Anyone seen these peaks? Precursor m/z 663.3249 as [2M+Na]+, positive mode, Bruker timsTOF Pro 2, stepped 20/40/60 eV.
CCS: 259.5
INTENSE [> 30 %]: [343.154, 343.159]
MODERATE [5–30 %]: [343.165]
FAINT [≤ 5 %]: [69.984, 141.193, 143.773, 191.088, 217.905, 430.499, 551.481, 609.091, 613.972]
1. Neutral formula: C16H24N4OS
2. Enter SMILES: Cc1nc(C(C)(C)NC(=O)c2cnn(C(C)(C)C)c2)sc1C
